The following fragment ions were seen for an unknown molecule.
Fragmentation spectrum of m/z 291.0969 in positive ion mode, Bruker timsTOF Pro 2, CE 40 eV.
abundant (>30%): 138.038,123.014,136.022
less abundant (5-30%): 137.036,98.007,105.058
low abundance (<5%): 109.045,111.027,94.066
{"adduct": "[M+H]+", "formula": "C15H15FN2OS", "smiles": "Cc1ccc(F)c(C(=O)NC(c2nccs2)C2CC2)c1"}
